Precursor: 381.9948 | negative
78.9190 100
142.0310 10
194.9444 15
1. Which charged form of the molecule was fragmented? [M-H]-
2. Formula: C16H10BrN5O2
3. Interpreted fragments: 194.9444 C8H4BrO-; 142.0310 C9H4NO-; 78.9190 Br-
4. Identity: 5-bromo-N-[3-(1H-1,2,3,4-tetrazol-5-yl)phenyl]-1-benzofuran-2-carboxamide
5. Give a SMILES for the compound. O=C(Nc1cccc(-c2nnn[nH]2)c1)c1cc2cc(Br)ccc2o1
6. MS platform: Bruker timsTOF Pro 2
7. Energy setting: 40 eV
8. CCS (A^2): 191.3
